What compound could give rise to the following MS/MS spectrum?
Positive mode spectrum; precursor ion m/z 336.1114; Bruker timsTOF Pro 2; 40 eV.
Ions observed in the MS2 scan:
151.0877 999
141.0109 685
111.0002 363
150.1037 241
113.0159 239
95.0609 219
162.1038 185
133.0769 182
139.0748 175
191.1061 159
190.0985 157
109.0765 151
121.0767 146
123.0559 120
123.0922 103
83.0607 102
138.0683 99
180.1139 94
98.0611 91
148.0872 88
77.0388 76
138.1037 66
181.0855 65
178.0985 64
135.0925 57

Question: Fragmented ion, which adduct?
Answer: [M+H]+
Question: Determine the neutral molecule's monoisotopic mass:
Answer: 335.1037
Question: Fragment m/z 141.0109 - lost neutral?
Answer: C9H13N3O2
Question: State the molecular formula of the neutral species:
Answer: C16H18ClN3O3
Question: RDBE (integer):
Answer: 9
Question: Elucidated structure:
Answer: Cn1nccc1C1OCCC1NC(=O)COc1cccc(Cl)c1
